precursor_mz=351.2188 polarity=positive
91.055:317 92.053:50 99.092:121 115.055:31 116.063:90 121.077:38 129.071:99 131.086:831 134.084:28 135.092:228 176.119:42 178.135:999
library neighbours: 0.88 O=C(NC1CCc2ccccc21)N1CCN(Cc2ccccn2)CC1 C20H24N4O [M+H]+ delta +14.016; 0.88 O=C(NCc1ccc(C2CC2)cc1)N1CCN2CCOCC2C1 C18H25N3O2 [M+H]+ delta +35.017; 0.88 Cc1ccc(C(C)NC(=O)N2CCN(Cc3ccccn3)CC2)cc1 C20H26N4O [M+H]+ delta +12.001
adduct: [M+H]+
candidate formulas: C19H31N2O2P (-2.3 ppm), C21H26N4O (+2.5 ppm), C15H28F2N4O3 (-4.1 ppm), C20H30O5 (+6.3 ppm); 26 CHNOPSFCl formulas within 10 ppm
formula: C21H26N4O
precursor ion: C21H27N4O+
diagnostic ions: 91.055 = benzyl/tropylium
rdbe: 11
smiles: O=C(NC(c1ccccc1)C1CC1)N1CCN(Cc2ccccn2)CC1
name: N-[cyclopropyl(phenyl)methyl]-4-[(pyridin-2-yl)methyl]piperazine-1-carboxamide
instrument: Bruker timsTOF Pro 2
collision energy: 40 eV
ccs: 177.8
